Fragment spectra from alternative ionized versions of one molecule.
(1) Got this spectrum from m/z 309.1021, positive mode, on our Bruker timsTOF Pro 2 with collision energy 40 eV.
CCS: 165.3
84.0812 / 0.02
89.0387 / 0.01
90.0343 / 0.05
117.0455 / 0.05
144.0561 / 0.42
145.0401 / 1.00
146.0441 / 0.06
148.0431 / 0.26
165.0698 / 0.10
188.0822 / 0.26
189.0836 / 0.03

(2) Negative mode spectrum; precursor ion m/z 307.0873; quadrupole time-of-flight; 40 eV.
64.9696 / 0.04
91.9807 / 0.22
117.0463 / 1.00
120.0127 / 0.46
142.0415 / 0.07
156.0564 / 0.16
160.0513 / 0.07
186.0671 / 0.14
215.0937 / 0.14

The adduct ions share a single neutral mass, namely 308.0948 from 309.1021 as [M+H]+; 308.0946 from 307.0873 as [M-H]-.
Q: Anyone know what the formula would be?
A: C13H16N4O3S
Q: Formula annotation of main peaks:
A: from the [M-H]- precursor, 215.0937 C11H11N4O-, 156.0564 C9H6N3-, 120.0127 C3H6NO2S-, 117.0463 C7H5N2-, 91.9807 CH2NO2S-
Q: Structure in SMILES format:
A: O=C(NCCN1CCCS1(=O)=O)c1n[nH]c2ccccc12
